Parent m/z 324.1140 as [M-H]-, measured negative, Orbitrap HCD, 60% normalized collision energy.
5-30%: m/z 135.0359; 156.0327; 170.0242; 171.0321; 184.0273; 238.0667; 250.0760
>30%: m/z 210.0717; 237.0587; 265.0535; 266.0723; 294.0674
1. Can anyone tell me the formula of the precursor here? C18H15FN3O2-
2. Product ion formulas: 294.0674 C16H9FN3O2-
3. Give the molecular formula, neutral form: C18H16FN3O2
4. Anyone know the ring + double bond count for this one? 12
5. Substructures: methoxy; aniline nitrogen; benzene ring; pyrazole; aryl fluoride
6. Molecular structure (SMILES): c1c(OC)c(OC)cc2c1-c1[nH]nc(Nc3cccc(F)c3)c1C2
